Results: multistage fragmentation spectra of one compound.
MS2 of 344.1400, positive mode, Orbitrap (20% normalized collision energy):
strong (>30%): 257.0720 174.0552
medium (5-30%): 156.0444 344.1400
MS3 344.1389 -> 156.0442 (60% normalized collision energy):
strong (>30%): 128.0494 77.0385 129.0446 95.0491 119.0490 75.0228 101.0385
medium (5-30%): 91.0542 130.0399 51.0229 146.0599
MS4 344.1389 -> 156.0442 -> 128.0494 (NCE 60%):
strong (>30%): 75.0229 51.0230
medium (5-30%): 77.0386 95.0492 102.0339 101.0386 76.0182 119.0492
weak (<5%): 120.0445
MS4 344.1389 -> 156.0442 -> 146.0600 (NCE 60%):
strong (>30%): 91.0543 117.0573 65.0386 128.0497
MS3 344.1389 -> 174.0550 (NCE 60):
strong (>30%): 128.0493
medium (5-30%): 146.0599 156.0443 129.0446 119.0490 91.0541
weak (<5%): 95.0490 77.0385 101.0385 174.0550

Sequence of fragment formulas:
C18H19FN3O3+ -(C8H13FN2O2)-> C10H6NO+ -(CO)-> C9H6N+
C18H19FN3O3+ -(C8H11FN2O)-> C10H8NO2+
The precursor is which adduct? [M+H]+
Elemental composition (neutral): C18H18FN3O3
Structure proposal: Cc1ccc(NC(=O)c2ccc(F)cn2)cc1C(=O)N1CCOCC1
